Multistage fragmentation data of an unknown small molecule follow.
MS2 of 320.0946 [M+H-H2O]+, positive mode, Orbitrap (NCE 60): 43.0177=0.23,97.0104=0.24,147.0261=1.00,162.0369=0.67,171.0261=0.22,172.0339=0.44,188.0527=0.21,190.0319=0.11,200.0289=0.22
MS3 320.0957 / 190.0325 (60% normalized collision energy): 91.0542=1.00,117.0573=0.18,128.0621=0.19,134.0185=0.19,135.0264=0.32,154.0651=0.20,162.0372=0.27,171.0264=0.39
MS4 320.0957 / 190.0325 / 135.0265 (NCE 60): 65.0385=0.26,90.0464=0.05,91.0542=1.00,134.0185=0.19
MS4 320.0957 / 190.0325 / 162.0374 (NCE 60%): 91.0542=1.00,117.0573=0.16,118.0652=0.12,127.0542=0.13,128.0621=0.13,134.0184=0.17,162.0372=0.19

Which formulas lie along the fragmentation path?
C16H18NO4S+, minus C6H10O3 gives C10H8NOS+, minus C2HNO gives C8H7S+
C16H18NO4S+, minus C6H10O3 gives C10H8NOS+, minus CO gives C9H8NS+
{"formula": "C16H19NO5S", "smiles": "CC(=O)OC(C)(C)C(=O)NCC(O)(c1ccco1)c1cccs1"}
